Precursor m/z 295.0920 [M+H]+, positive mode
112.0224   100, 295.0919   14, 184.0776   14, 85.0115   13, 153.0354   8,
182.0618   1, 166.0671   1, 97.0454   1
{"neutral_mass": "294.0838", "formula": "C14H15FN2O2S", "smiles": "Cc1ncsc1CN(C)Cc1ccc(F)cc1C(=O)O", "instrument": "Bruker timsTOF Pro 2", "collision_energy": "20/40/60 eV combined", "ccs": "161.9"}
